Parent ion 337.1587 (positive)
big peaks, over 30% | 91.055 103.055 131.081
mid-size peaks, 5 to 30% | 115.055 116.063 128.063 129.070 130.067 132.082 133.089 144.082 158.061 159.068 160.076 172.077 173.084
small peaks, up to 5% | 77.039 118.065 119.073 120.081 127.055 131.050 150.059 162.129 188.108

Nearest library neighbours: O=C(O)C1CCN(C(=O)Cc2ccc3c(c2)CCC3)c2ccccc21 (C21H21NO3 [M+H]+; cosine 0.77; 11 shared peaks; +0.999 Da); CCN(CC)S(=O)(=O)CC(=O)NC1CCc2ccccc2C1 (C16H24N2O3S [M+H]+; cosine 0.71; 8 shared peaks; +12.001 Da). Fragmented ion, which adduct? [M+H]+. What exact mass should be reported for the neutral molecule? 336.1508. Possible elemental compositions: C17H24N2O3S (+2.0 ppm), C9H23ClF2N6O3 (+7.7 ppm), C14H20N6O4 (-9.5 ppm); 50 CHNOPSFCl formulas within 10 ppm. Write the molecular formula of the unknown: C17H24N2O3S. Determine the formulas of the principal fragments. 158.061 C10H8NO+; 133.089 C9H11N+; 132.082 C9H10N+; 103.055 C8H7+; 91.055 C7H7+. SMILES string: N(CC1CCCS1(=O)=O)C(=O)N(C)CC1(c2ccccc2)CC1. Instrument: Bruker timsTOF Pro 2. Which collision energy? 60 eV. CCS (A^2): 171.1.
